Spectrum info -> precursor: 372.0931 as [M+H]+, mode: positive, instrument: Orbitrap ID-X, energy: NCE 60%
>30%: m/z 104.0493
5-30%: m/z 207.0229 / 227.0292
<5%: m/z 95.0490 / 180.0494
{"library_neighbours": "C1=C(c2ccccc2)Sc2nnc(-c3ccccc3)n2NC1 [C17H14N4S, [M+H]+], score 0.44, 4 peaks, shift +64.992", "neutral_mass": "371.0857", "candidate_formulas": "C12H17F3N3O5P (+0.1 ppm), C17H11F6N3 (+0.3 ppm), C13H19F2NO7S (+2.1 ppm), C9H18F4N3O6P (-3.0 ppm); 63 CHNOPSFCl formulas within 5 ppm", "formula": "C17H11F6N3", "precursor_ion": "C17H12F6N3+", "class": "1,3,5-triazines", "smiles": "FC(F)(F)C1(C(F)(F)F)N=C(c2ccccc2)NC(c2ccccc2)=N1"}
